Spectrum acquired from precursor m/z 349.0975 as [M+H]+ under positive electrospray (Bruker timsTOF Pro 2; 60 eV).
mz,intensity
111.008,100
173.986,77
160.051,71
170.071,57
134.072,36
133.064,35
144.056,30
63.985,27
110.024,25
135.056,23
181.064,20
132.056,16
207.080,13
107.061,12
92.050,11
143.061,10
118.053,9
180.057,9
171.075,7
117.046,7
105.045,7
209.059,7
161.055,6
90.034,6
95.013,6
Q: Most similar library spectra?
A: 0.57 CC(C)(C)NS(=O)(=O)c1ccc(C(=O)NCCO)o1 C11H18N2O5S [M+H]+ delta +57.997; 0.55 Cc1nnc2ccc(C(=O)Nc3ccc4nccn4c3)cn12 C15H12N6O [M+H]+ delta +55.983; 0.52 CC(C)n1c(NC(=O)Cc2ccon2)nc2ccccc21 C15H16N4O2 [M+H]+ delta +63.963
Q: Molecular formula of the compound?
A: C15H16N4O4S
Q: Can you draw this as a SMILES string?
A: CCCn1c(NC(=O)c2ccc(S(N)(=O)=O)o2)nc2ccccc21
Q: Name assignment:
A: N-(1-propyl-1H-1,3-benzodiazol-2-yl)-5-sulfamoylfuran-2-carboxamide
